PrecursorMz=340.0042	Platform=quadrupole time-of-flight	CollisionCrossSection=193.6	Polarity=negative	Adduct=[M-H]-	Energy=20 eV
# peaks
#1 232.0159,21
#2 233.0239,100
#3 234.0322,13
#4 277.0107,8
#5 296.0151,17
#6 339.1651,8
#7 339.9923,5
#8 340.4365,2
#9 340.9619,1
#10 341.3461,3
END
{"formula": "C14H12ClNO5S", "groups": "carboxylic acid, amide, benzene ring, furan, aryl chloride", "smiles": "o1cc(C(=O)O)cc1C(=O)Nc1ccc(Cl)c(CS(C)=O)c1", "name": "5-{[4-chloro-3-(methanesulfinylmethyl)phenyl]carbamoyl}furan-3-carboxylic acid"}
